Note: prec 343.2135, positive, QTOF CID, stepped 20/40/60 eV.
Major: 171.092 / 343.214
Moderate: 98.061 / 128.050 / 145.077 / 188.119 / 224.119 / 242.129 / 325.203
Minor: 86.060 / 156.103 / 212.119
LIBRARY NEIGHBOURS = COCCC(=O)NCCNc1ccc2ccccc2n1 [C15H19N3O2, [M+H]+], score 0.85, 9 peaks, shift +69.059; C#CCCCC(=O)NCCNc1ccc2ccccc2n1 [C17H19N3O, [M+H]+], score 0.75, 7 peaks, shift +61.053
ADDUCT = [M+H]+
FORMULA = C19H26N4O2
FRAGMENTS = 224.119 C14H14N3+, 171.092 C11H11N2+, 98.061 C5H8NO+
SMILES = CC(C)(C)C(=O)NCCC(=O)NCCNc1ccc2ccccc2n1
NAME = 2,2-dimethyl-N-[2-({2-[(quinolin-2-yl)amino]ethyl}carbamoyl)ethyl]propanamide
